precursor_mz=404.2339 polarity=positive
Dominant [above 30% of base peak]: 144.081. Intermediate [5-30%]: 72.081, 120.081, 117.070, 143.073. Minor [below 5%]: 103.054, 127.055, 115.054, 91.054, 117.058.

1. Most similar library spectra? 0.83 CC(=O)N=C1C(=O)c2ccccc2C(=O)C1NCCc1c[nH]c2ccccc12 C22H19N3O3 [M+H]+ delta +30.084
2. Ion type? [M+H]+
3. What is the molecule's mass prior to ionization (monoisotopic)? 403.2260
4. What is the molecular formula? C25H29N3O2
5. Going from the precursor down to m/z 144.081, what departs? C15H20N2O2
6. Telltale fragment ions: 120.081 = phenylalanine immonium
7. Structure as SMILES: CC(CC(=O)NC(Cc1ccccc1)C(=O)N1CCCC1)c1c[nH]c2ccccc12
8. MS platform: Bruker timsTOF Pro 2
9. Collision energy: 60 eV
10. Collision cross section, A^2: 192.9
